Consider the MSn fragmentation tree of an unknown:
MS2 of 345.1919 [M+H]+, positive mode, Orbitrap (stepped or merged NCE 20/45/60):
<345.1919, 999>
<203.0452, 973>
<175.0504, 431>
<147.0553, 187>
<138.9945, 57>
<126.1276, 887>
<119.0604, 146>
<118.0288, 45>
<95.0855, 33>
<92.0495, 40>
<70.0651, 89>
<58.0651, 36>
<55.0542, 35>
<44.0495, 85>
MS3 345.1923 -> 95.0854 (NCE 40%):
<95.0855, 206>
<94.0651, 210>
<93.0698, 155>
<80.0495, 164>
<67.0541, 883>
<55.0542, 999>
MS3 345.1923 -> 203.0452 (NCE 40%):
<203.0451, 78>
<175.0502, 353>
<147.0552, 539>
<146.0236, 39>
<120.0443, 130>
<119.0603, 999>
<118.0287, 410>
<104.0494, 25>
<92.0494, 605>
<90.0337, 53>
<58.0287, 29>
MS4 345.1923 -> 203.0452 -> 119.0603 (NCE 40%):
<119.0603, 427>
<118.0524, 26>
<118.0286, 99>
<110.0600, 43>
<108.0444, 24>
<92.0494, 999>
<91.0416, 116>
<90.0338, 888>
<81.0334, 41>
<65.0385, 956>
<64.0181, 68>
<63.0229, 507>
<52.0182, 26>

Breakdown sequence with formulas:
C18H25N4O3+ -(C11H14N4O3)-> C7H11+
C18H25N4O3+ -(C8H18N2)-> C10H7N2O3+ -(C3O3)-> C7H7N2+
Question: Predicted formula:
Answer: C18H24N4O3
Question: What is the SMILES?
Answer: CN1CCC(CCNC(=O)c2ccc3c(c2)NC(=O)CNC3=O)CC1
